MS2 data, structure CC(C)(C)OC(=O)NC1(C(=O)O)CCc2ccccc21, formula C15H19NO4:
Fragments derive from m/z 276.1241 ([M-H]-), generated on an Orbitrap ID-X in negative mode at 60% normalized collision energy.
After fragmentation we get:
52.0186 78 C3H2N-
57.0339 42 C3H5O-
73.0651 32 C4H9O-
115.0545 3 C9H7-
128.0497 3 C9H6N-
130.0653 100 C9H8N-
